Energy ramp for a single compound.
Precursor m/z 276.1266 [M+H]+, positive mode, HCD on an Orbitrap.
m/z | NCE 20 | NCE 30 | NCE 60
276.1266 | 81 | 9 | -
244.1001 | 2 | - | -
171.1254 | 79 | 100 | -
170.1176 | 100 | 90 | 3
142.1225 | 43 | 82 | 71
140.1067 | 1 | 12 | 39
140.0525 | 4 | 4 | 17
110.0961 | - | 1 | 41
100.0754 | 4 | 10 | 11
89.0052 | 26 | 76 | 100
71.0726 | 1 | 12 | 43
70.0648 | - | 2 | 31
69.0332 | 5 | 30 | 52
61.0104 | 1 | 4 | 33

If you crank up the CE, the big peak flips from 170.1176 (C9H16NO2+) to 89.0052 (C3H5OS+).
Which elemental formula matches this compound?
C12H21NO4S
Proposed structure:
COC1CCN(C(=O)C(C)(C)S(=O)(=O)C2CC2)C1
